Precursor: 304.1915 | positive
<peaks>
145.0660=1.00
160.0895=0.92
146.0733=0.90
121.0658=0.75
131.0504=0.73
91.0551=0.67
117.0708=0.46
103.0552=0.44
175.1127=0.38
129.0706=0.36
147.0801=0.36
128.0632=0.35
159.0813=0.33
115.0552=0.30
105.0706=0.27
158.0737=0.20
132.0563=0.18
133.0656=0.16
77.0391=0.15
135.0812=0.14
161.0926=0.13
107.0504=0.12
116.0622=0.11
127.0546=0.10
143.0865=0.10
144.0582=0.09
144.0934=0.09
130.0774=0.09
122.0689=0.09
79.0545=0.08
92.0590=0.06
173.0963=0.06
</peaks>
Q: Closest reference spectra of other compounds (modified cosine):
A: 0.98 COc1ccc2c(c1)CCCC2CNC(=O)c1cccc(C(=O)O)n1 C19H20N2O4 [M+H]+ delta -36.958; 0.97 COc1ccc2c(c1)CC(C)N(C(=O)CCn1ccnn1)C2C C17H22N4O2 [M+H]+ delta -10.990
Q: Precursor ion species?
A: [M+H]+
Q: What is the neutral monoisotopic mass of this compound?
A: 303.1834
Q: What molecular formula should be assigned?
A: C18H25NO3
Q: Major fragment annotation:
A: 160.0895 C11H12O+; 146.0733 C10H10O+; 145.0660 C10H9O+; 131.0504 C9H7O+; 121.0658 C8H9O+; 117.0708 C9H9+; 103.0552 C8H7+; 91.0551 C7H7+
Q: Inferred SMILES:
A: C1(C(=O)NCC2CCCc3cc(OC)ccc32)CCCOC1
Q: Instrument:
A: Bruker timsTOF Pro 2
Q: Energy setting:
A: 60 eV
Q: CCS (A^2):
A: 172.8
